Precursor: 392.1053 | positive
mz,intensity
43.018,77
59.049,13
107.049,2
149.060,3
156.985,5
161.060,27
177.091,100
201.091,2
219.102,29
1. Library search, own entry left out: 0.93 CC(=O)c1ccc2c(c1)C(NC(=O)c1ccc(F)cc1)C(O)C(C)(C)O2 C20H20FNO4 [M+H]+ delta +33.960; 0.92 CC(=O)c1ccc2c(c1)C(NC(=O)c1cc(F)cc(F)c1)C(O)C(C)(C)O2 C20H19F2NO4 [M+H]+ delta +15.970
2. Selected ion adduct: [M+H]+
3. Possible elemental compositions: C15H18N7O2PS (0.0 ppm), C9H17F4N9S2 (-1.1 ppm), C20H19ClFNO4 (-1.6 ppm), C14H28ClFNO2PS2 (+2.2 ppm), C10H22FN5O6S2 (-3.9 ppm); 80 CHNOPSFCl formulas within 5 ppm
4. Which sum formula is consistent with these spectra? C20H19ClFNO4
5. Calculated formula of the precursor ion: C20H20ClFNO4+
6. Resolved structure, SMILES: CC(=O)c1ccc2c(c1)C(NC(=O)c1ccc(F)c(Cl)c1)C(O)C(C)(C)O2
7. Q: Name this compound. Tonabersat
8. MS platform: Orbitrap ID-X, MSn scans merged into one pseudo-MS2
9. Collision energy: NCE 15/20/40/60 merged
